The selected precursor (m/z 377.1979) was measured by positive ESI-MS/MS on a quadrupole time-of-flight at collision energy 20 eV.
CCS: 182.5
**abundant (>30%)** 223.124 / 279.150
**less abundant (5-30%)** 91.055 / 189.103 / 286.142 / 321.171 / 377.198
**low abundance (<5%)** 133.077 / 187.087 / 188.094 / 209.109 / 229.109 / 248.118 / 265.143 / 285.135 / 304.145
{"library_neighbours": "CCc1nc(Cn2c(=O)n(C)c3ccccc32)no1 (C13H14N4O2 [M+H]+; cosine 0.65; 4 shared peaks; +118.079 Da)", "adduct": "[M+H]+", "candidate_formulas": "C22H24N4O2 (+1.9 ppm), C12H22F2N10O2 (+2.9 ppm), C17H24F4N4O (+5.3 ppm), C13H27F3N4O5 (-7.3 ppm), C12H28N10S2 (-8.9 ppm); 70 CHNOPSFCl formulas within 10 ppm", "formula": "C22H24N4O2", "precursor_ion": "C22H25N4O2+", "groups": "lactam, aniline nitrogen, benzene ring", "smiles": "CCc1nc(CN2CC(C)C(=O)N(Cc3ccccc3)c3ccccc32)no1"}
